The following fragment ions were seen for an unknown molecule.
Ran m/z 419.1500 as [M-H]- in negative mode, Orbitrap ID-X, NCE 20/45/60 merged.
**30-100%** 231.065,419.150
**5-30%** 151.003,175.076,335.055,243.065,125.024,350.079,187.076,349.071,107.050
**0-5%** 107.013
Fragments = 350.079 C20H14O6-; 349.071 C20H13O6-; 335.055 C19H11O6-; 243.065 C14H11O4-; 231.065 C13H11O4-; 187.076 C12H11O2-; 175.076 C11H11O2-; 151.003 C7H3O4-
Diagnostic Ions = 151.003 = flavonoid A-ring RDA ion (1,3A-)
Formula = C25H24O6
Class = Flavonoids
Np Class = Shikimates and Phenylpropanoids; Flavonoids; Flavones
Smiles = CC(C)=CCc1c(-c2ccc(O)c3c2OC(C)(C)C=C3)oc2cc(O)cc(O)c2c1=O
Name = Kuwanon A
